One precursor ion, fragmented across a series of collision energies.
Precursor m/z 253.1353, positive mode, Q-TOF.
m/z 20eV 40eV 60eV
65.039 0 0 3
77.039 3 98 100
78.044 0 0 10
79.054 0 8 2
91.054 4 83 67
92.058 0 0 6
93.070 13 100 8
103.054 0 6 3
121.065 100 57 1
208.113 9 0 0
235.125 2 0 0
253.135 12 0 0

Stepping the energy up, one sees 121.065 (C8H9O+) lose its lead to 77.039 (C6H5+).
Question: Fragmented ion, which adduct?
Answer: [M+H]+
Question: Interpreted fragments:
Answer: 121.065 C8H9O+, 93.070 C7H9+, 91.054 C7H7+, 77.039 C6H5+
Question: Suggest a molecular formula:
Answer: C13H17FN2O2
Question: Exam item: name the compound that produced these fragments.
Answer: (2S,4R)-4-fluoro-1-{[4-(hydroxymethyl)phenyl]methyl}pyrrolidine-2-carboxamide
Question: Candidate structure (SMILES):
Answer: NC(=O)C1CC(F)CN1Cc1ccc(CO)cc1
